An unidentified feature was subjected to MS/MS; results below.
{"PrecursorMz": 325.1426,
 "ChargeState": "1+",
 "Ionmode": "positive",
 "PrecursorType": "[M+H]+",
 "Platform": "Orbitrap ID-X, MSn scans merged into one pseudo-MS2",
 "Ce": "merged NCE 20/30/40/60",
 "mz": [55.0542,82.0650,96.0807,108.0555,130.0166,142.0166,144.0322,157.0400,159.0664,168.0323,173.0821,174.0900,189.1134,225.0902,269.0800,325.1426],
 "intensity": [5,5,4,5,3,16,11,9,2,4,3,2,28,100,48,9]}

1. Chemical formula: C15H21ClN4O2
2. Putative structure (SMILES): CC(C)(C)OC(=O)N1C2CCC1CN(c1ccnc(Cl)n1)C2
